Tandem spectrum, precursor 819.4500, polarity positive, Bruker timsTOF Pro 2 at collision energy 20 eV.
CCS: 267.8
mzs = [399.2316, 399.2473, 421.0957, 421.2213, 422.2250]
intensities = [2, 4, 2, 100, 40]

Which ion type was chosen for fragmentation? [2M+Na]+. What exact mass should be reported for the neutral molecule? 398.2318. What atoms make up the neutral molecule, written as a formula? C22H30N4O3. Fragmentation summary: 421.2213 C22H30N4NaO3+. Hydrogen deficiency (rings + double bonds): 10.
